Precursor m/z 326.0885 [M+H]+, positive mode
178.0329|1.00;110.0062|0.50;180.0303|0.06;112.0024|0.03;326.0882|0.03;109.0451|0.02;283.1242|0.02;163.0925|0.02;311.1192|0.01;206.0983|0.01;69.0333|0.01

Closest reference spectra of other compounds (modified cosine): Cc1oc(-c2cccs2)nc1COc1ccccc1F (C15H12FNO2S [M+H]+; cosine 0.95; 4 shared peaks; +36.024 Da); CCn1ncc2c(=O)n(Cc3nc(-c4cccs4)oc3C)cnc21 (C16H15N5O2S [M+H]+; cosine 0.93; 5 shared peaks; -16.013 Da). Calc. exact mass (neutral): 325.0806. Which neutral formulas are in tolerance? C15H19NO3S2 (+1.8 ppm), C15H14ClF2N3O (+5.8 ppm), C7H15F4N5O3S (-6.0 ppm); 64 CHNOPSFCl formulas within 10 ppm. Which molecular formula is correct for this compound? C15H19NO3S2. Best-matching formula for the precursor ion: C15H20NO3S2+. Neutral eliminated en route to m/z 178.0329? C6H12O2S. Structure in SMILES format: Cc1oc(-c2ccsc2)nc1CS(=O)CC1CCCCO1. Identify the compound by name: 5-methyl-4-{[(oxan-2-yl)methanesulfinyl]methyl}-2-(thiophen-3-yl)-1,3-oxazole. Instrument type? Bruker timsTOF Pro 2. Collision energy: stepped 20/40/60 eV. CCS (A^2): 173.3.
